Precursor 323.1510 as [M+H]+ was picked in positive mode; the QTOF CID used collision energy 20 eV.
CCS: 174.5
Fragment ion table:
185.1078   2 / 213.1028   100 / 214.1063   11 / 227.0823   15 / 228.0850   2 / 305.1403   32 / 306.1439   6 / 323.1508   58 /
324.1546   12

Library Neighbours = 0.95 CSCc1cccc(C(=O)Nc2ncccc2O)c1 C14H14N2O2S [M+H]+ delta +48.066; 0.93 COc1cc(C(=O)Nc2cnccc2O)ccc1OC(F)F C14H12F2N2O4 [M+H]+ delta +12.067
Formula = C18H18N4O2
Groups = amide; benzene ring; pyridine; pyrazole
Smiles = Cc1cc(C)n(Cc2cccc(C(=O)Nc3cnccc3O)c2)n1
